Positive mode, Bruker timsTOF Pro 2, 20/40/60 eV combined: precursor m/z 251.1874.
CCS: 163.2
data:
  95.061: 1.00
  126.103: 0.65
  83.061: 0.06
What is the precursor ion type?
[M+H]+
Molecular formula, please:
C13H22N4O
Candidate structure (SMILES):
CN(Cc1nccn1C)C(=O)NC1CCCCC1
